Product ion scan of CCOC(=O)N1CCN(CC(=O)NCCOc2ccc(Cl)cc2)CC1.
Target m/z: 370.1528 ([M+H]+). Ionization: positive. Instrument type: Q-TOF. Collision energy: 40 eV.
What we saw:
x <- c(70.065, 88.039, 97.076, 99.092, 114.056, 125.072, 142.076, 143.082, 171.114)
h <- c(4, 3, 22, 15, 3, 12, 8, 37, 100)
assignment <- c("C4H8N+", "C3H6NO2+", "C5H9N2+", "C5H11N2+", "C5H8NO2+", "C6H9N2O+", NA, "C6H11N2O2+", "C8H15N2O2+")
CCS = 190.8
